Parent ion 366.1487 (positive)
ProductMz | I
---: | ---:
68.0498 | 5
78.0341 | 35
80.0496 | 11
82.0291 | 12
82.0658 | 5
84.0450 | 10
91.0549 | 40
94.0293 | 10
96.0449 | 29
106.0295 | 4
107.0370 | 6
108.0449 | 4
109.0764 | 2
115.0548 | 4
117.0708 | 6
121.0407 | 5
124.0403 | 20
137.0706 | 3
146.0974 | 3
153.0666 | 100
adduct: [M+H]+
formula: C17H23N3O4S
fragments: 121.0407 C6H5N2O+, 117.0708 C9H9+, 107.0370 C6H5NO+, 91.0549 C7H7+, 84.0450 C4H6NO+, 82.0658 C5H8N+, 80.0496 C5H6N+, 78.0341 C5H4N+
smiles: c1(CC(O)CN(C)S(=O)(=O)c2cc(C(=O)NC)n(C)c2)ccccc1
instrument: Bruker timsTOF Pro 2
collision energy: 60 eV
ccs: 183.8
